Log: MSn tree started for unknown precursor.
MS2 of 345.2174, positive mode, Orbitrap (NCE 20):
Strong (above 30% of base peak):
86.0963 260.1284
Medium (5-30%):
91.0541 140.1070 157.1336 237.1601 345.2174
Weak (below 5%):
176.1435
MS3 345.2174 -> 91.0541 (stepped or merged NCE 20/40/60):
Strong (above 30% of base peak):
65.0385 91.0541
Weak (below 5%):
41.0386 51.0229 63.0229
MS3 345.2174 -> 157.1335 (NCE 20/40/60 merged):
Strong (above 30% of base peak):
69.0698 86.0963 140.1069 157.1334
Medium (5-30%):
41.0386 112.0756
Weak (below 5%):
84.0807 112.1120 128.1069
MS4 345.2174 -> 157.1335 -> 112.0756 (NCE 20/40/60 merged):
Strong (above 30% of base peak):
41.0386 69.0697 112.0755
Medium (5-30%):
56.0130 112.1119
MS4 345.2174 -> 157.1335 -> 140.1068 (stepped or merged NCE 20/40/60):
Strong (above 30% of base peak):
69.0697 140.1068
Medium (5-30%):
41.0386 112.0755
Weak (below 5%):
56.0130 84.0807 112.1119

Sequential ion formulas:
C20H29N2O3+ -(C13H22N2O3)-> C7H7+
C20H29N2O3+ -(C12H12O2)-> C8H17N2O+ -(C2H7N)-> C6H10NO+
C20H29N2O3+ -(C12H12O2)-> C8H17N2O+ -(H3N)-> C8H14NO+
What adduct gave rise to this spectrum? [M+H]+. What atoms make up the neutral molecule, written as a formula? C20H28N2O3. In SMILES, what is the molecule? O=C(NCCC(=O)N1CCCCC1)C1CC(OCc2ccccc2)C1.
